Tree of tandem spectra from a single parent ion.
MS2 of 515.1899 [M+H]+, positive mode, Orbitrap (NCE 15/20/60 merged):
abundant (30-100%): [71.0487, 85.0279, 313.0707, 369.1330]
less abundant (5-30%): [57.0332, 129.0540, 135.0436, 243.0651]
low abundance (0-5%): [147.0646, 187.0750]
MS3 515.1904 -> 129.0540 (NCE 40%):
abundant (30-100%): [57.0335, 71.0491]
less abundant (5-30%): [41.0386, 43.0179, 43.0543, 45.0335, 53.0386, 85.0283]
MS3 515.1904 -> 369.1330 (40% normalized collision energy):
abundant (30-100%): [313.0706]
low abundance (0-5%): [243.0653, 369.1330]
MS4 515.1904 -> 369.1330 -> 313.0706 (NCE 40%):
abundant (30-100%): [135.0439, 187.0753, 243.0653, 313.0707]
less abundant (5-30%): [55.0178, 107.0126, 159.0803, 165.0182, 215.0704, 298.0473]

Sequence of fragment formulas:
C27H31O10+ -(C21H22O7)-> C6H9O3+
C27H31O10+ -(C6H10O4)-> C21H21O6+ -(C4H8)-> C17H13O6+
{"formula": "C27H30O10", "class": "Phenylpropanoids and polyketides > Flavonoids > Flavonoid glycosides", "smiles": "COc1ccc(-c2oc3c(CC=C(C)C)c(O)cc(O)c3c(=O)c2OC2OC(C)C(O)C(O)C2O)cc1", "name": "Baohuoside I", "main_family": "Berberidaceae"}
